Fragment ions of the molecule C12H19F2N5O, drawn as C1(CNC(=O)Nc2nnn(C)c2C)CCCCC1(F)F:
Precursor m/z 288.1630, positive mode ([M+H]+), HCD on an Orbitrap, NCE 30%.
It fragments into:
strong [over 30%] | 85.0761 [C4H9N2+],139.0616 [C5H7N4O+],156.0881 [C5H10N5O+],168.0882 [C6H10N5O+]
medium [5 to 30%] | 56.0496 [C3H6N+],93.0700 [C7H9+],111.0554 [C5H7N2O+],113.0761 [C7H10F+],150.1091 [C7H14F2N+],248.1512 [C12H18N5O+],268.1573 [C12H19FN5O+],288.1637 [C12H20F2N5O+]
